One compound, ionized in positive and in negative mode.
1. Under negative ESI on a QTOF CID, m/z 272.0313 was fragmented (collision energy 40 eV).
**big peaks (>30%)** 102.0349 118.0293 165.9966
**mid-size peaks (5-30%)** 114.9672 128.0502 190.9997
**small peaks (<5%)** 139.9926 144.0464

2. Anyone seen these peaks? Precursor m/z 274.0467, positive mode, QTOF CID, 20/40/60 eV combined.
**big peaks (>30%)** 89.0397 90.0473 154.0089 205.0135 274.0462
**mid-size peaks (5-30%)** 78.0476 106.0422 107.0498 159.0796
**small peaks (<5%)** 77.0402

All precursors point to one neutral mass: 273.0386 from 272.0313 as [M-H]-, 273.0394 from 274.0467 as [M+H]+.
1. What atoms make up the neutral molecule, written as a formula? C10H9F2N3O2S
2. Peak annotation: from the [M+H]+ precursor, 205.0135 C8H7F2O2S+; 159.0796 C9H9N3+
3. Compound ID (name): 1-[(4-difluoromethanesulfonylphenyl)methyl]-1H-1,2,3-triazole
4. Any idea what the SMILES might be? O=S(=O)(c1ccc(Cn2ccnn2)cc1)C(F)F
